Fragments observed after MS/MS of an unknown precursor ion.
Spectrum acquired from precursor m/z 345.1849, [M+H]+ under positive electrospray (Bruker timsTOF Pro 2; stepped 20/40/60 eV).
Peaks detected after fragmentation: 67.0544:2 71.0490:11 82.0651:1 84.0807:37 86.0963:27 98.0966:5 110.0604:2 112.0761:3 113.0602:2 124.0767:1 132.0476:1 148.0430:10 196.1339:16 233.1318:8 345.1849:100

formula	C16H28N2O4S
smiles	O=C(CC1CCCO1)N1CCC(S(=O)(=O)N2CCCCC2)CC1
